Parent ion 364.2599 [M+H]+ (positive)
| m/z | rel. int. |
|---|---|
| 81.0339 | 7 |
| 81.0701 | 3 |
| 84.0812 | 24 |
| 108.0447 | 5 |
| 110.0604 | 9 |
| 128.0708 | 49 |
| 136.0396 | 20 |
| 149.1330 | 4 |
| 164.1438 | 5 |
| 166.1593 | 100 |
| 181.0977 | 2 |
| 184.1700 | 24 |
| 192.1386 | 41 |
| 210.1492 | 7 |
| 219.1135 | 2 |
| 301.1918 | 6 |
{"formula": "C20H33N3O3", "precursor_ion": "C20H34N3O3+", "fragments": "192.1386 C12H18NO+; 166.1593 C11H20N+; 84.0812 C5H10N+", "diagnostic_ions": "84.0812 = tetrahydropyridinium (piperidine type)", "smiles": "CN(C)C(CNC(=O)N1CCCCC1C1CCCCC1O)c1ccco1", "name": "N-[2-(dimethylamino)-2-(furan-2-yl)ethyl]-2-(2-hydroxycyclohexyl)piperidine-1-carboxamide", "instrument": "Bruker timsTOF Pro 2", "collision_energy": "40 eV", "ccs": "192.7"}
